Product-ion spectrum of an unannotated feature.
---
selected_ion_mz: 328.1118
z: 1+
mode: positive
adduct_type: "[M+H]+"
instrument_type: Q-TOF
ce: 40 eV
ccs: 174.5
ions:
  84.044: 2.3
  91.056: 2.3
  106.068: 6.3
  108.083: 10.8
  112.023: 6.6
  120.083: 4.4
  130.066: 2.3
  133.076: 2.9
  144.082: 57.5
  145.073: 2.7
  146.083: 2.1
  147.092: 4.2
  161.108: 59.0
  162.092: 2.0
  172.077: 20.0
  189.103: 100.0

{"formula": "C17H17N3O2S", "smiles": "O=C1CCC(C(=O)Nc2cccc(CSc3ccccn3)c2)N1", "name": "5-oxo-N-{3-[(pyridin-2-ylsulfanyl)methyl]phenyl}pyrrolidine-2-carboxamide"}
